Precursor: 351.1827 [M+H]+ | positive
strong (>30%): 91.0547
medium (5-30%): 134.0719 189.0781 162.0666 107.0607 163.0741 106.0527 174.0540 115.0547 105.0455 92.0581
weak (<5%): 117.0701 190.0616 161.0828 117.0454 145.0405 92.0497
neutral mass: 350.1743
formula: C20H22N4O2
fragments: 189.0781 C9H9N4O+; 162.0666 C8H8N3O+; 134.0719 C7H8N3+; 117.0701 C9H9+; 115.0547 C9H7+; 91.0547 C7H7+
groups: amide; benzene ring; pyridine; pyrazole
smiles: Cc1cc(C(=O)NCC2(c3ccccc3)CCC2)c2c(=O)[nH]n(C)c2n1
name: 1,6-dimethyl-3-oxo-N-[(1-phenylcyclobutyl)methyl]-1H,2H,3H-pyrazolo[3,4-b]pyridine-4-carboxamide
instrument: Bruker timsTOF Pro 2
collision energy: 60 eV
ccs: 186.0
